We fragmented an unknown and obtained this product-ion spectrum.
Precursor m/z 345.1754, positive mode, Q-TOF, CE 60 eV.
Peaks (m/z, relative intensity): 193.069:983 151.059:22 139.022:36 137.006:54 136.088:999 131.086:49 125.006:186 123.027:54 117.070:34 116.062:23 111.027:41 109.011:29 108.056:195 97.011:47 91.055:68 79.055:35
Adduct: [M+H]+
Neutral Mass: 344.1671
Formula: C18H24N4OS
Rdbe: 9
Groups: amide; thiophene
Smiles: O=C(NCCc1nnc2n1CCC2)c1cc2c(s1)CCCCCC2
